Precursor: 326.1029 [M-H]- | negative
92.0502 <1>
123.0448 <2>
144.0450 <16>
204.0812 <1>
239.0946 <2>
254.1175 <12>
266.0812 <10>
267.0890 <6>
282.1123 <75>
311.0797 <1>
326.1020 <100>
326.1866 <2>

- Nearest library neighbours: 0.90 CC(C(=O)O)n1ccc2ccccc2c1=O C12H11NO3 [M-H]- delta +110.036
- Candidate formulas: C16H19F2NO2S (-0.9 ppm), C18H17NO5 (-1.5 ppm), C19H18FNOS (+2.6 ppm); 25 CHNOPSFCl formulas within 5 ppm
- Formula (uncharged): C18H17NO5
- State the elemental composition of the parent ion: C18H16NO5-
- Major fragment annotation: 282.1123 C17H16NO3-, 267.0890 C16H13NO3-, 266.0812 C16H12NO3-, 254.1175 C16H16NO2-, 144.0450 C9H6NO-
- Precursor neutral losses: CO2 (carbon dioxide) to 282.1123
- How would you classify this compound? Cinnamic acid amides
- What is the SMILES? COc1ccc(C=CC(=O)Nc2ccccc2C(=O)O)cc1OC
- Name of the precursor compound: tranilast
- Which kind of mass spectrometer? Orbitrap ID-X
- Collision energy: 20% (normalized)
